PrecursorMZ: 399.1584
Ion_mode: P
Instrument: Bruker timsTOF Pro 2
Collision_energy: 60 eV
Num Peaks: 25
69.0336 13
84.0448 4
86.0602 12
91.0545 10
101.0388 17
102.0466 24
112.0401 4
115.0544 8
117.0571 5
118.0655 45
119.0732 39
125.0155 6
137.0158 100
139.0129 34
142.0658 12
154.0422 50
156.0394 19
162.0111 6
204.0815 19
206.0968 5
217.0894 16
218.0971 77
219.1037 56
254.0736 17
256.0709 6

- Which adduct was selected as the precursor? [M+H]+
- Elemental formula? C21H23ClN4O2
- Which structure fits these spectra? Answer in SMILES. NC(=O)NCCCC(=O)NCC(c1ccccc1Cl)c1c[nH]c2ccccc12
